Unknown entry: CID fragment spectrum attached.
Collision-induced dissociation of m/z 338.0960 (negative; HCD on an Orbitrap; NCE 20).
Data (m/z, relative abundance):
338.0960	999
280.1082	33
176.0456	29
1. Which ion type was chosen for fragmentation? [M-H]-
2. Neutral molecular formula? C18H17N3O2S
3. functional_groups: amide, benzene ring, pyridine, thiazole
4. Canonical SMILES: s1c(NC(=O)c2ccc(=O)n(C)c2)nc(-c2ccc(C)cc2)c1C
